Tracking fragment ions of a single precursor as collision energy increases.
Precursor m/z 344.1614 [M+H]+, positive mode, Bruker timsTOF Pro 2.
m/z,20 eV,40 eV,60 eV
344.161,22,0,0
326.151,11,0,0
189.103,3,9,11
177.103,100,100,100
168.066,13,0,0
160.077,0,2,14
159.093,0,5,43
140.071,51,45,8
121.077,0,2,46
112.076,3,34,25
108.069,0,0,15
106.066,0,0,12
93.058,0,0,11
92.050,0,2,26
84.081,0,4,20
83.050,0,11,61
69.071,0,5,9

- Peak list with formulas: 326.151 C18H20N3O3+, 189.103 C11H13N2O+, 177.103 C10H13N2O+, 168.066 C8H10NO3+, 160.077 C10H10NO+, 159.093 C10H11N2+, 140.071 C7H10NO2+, 121.077 C7H9N2+
- Formula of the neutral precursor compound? C18H21N3O4
- Compound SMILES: CC1C(=O)N(CC(=O)Nc2cccc(N3CCCC3=O)c2)C(=O)C1C
- Record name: 2-(3,4-dimethyl-2,5-dioxopyrrolidin-1-yl)-N-[3-(2-oxopyrrolidin-1-yl)phenyl]acetamide
